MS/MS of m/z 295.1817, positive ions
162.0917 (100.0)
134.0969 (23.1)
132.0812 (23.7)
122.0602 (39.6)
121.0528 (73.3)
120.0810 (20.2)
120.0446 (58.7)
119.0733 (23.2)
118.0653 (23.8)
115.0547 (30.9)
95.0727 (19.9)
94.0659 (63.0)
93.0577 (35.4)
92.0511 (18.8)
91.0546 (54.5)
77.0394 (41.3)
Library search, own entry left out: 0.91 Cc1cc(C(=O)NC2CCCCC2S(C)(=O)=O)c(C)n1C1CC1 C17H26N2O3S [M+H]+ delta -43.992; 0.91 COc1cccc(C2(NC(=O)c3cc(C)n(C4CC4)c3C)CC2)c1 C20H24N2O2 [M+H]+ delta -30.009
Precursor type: [M+H]+
Possible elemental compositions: C16H23FN2O2 (+0.2 ppm), C9H23FN8S (-2.1 ppm), C19H22N2O (+4.1 ppm), C14H28FO3P (-5.4 ppm), C15H28ClFO2 (-6.0 ppm); 14 CHNOPSFCl formulas within 10 ppm
Determine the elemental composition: C19H22N2O
Major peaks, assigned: 162.0917 C10H12NO+, 121.0528 C7H7NO+, 120.0446 C7H6NO+, 94.0659 C6H8N+, 91.0546 C7H7+
Compound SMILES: Cc1cc(C(=O)Nc2ccc3c(c2)CCC3)c(C)n1C1CC1
Instrument: Bruker timsTOF Pro 2
Which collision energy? 60 eV
CCS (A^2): 176.6
